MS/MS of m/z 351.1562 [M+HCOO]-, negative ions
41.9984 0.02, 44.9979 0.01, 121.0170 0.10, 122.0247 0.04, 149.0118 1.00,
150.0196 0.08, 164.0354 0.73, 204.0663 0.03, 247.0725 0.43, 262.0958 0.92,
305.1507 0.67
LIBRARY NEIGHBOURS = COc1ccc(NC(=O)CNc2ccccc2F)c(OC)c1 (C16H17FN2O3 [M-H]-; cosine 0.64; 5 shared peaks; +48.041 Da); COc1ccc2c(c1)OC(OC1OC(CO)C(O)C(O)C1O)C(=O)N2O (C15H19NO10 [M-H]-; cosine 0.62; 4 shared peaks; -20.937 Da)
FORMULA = C16H22N2O4
NEUTRAL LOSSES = CH2O2 (formic acid from the adduct) to 305.1507
SMILES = COc1cc(NC(=O)C2CCCC(=O)N2)ccc1OC(C)C
INSTRUMENT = Orbitrap ID-X, MSn scans merged into one pseudo-MS2
COLLISION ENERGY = stepped or merged NCE 15/20/40/60
